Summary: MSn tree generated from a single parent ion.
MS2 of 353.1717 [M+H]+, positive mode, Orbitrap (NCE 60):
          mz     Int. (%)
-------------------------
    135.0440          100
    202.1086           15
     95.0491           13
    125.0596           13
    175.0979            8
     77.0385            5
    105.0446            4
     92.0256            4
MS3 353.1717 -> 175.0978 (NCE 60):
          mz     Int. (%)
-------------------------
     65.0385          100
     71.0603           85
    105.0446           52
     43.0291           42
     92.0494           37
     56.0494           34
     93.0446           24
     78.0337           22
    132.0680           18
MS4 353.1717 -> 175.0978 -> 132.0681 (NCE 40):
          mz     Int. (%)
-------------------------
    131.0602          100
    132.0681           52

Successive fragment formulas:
C18H21N6O2+ -(C9H10N2O2)-> C9H11N4+ -(CH3N2)-> C8H8N2+
Give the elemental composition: C18H20N6O2
Canonical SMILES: [nH]1nc(C2CN(C(=O)c3ccc(OC)cc3)Cc3cn[nH]c32)nc1CC
